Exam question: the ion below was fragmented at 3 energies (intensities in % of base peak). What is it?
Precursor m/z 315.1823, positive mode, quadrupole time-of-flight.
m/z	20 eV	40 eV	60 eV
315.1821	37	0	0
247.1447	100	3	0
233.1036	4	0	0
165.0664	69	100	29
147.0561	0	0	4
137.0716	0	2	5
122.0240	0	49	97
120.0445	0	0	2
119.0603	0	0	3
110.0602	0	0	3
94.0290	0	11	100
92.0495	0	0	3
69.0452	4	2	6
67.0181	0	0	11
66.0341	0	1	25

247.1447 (C14H19N2O2+) is most intense at low collision energy but is overtaken by 94.0290 (C5H4NO+) at high collision energy.
Question: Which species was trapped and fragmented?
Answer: [M+H]+
Question: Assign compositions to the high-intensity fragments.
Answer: 247.1447 C14H19N2O2+, 165.0664 C8H9N2O2+, 122.0240 C6H4NO2+, 94.0290 C5H4NO+, 66.0341 C4H4N+
Question: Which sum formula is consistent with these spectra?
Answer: C17H22N4O2
Question: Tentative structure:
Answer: O=C(NCCn1ccnc1)c1ccnc(OC2CCCCC2)c1
